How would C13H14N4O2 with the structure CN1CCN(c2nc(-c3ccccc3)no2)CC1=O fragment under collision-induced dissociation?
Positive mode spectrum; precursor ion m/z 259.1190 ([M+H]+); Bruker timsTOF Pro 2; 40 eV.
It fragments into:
abundant (>30%): m/z 113.072 [C5H9N2O+]
less abundant (5-30%): m/z 85.077 [C4H9N2+]
low abundance (<5%): m/z 99.057 [C4H7N2O+]
